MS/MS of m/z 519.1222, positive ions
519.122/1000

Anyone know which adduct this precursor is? [M+H]+. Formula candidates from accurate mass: C22H19N10O2PS (-0.3 ppm), C27H20ClFN4O4 (-1.5 ppm), C12H21ClF6N10O2S (-2.5 ppm), C14H18F4N8O9 (+3.2 ppm); 304 CHNOPSFCl formulas within 5 ppm. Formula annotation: C27H20ClFN4O4. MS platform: Orbitrap ID-X. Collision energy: NCE 20%.
